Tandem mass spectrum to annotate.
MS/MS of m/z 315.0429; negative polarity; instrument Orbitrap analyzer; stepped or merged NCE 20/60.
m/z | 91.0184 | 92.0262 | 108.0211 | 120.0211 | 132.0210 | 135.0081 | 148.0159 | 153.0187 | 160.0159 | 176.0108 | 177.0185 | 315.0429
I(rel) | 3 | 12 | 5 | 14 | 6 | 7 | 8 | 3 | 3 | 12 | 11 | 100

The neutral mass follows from [M-H]- as 315.0429 + 1.0073 = 316.0502 Da.
5 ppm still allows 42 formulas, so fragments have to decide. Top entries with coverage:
C17H13ClO4 -0.2 ppm, 100%
C16H13O5P +0.4 ppm, 100%
C12H10F2N2O6 -1.6 ppm, 100%
C15H9FN2O5 +2.0 ppm, 100%
C13H14FO6P -3.2 ppm, 100%
Fragment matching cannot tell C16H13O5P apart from C17H13ClO4; the correct formula is C17H13ClO4 (-0.2 ppm, RDBE 11).
Peak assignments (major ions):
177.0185 C9H5O4-, loss of C8H7Cl
176.0108 C9H4O4-, loss of C8H8Cl
148.0159 C8H4O3-, loss of C9H8ClO
132.0210 C8H4O2-, loss of C9H8ClO2
Answer: C17H13ClO4, c1(O)ccc2c(=O)c(Oc3cc(C)c(Cl)c(C)c3)coc2c1
